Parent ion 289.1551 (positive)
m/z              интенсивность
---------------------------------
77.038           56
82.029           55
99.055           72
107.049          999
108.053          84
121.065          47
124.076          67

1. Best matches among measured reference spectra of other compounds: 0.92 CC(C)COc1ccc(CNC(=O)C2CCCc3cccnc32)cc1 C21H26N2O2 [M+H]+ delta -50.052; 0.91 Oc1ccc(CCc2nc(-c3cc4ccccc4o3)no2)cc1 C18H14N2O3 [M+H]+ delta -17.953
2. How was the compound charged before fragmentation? [M+H]+
3. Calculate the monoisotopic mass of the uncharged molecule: 288.1474
4. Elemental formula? C16H20N2O3
5. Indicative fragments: 107.049 = hydroxybenzyl; 77.038 = phenyl
6. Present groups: amide; phenol; benzene ring
7. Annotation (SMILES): CC(C)c1cc(CNC(=O)CCc2ccc(O)cc2)on1
8. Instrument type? Bruker timsTOF Pro 2
9. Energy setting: 40 eV
10. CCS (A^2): 160.2
